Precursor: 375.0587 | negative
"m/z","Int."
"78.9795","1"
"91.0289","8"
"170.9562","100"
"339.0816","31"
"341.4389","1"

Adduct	[M+Cl]-
Formula	C14H21BrN4O
Fragments	339.0816 C14H20BrN4O-, 170.9562 C5H4BrN2-, 91.0289 C5H3N2-
Rdbe	6
Smiles	CC(CN1CCCCC1)NC(=O)Nc1ccncc1Br
Instrument	Bruker timsTOF Pro 2
Collision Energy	stepped 20/40/60 eV
Ccs	192.7
